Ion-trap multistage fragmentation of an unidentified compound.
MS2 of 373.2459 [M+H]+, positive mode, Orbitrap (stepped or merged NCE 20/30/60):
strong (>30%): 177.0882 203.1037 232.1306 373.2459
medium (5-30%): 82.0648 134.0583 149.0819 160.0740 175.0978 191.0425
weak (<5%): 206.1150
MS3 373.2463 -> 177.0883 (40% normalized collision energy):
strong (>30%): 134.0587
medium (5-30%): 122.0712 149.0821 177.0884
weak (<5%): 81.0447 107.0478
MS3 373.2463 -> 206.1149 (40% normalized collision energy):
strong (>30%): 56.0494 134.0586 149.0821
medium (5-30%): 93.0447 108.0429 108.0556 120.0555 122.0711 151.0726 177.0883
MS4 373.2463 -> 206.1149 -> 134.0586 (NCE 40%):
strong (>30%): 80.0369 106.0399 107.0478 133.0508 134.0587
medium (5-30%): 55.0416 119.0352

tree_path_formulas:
C18H29N8O+ -(C11H20N2O)-> C7H9N6+
C18H29N8O+ -(C10H17NO)-> C8H12N7+
Formula	C18H28N8O
Smiles	CC1CCC(NC(=O)CN2CCN(c3ncnc4c3nnn4C)CC2)CC1
